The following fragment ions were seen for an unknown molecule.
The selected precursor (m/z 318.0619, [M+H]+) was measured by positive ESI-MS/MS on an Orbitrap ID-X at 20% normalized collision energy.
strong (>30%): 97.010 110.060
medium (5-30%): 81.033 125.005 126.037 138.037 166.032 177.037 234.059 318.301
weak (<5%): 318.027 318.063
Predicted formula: C16H15NO2S2. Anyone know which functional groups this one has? amide; furan; thiophene. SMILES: O=C(Cc1cccs1)N(Cc1ccoc1)Cc1cccs1.
